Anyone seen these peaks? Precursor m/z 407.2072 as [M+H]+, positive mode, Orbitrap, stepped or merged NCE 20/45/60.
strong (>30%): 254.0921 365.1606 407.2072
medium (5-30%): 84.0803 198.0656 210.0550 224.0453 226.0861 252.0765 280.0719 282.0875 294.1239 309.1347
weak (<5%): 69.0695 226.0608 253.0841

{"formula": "C23H26N4O3", "smiles": "CC1CCN(C(=O)c2cc(-c3ccc4c(c3)OCCO4)nc3c2cnn3C(C)C)C1"}
